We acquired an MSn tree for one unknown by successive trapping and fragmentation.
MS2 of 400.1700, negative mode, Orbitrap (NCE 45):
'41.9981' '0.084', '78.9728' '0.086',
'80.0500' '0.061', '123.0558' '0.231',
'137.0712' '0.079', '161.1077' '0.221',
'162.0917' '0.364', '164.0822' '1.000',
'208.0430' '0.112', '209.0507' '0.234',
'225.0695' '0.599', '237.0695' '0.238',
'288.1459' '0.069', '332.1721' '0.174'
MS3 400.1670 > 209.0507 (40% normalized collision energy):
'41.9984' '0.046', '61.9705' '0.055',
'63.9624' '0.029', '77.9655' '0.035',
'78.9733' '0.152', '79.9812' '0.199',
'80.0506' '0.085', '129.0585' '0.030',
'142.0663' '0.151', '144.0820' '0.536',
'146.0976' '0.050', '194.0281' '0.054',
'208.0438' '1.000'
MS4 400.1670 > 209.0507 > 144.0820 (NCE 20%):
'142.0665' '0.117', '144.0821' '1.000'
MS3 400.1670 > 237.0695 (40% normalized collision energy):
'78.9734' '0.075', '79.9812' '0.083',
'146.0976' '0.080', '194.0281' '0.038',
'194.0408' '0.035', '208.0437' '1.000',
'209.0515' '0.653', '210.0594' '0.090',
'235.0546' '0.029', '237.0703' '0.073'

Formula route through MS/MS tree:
C21H26N3O3S- -(C11H15N2O)-> C10H11NO2S- -(HO2S)-> C10H10N-
C21H26N3O3S- -(C10H13NO)-> C11H13N2O2S-
{"adduct": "[M-H]-", "formula": "C21H27N3O3S", "smiles": "CN(C)C(=O)c1cccc(CCNC2CCCc3ccc(S(N)(=O)=O)cc32)c1"}
